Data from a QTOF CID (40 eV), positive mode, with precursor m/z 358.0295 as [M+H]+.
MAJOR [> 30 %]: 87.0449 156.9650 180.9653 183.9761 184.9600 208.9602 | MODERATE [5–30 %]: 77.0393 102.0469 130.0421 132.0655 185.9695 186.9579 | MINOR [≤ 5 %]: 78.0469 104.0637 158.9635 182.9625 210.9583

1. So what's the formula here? C14H16BrNO5
2. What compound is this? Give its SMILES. O=C(O)CC(NC(=O)C1COCCO1)c1cccc(Br)c1
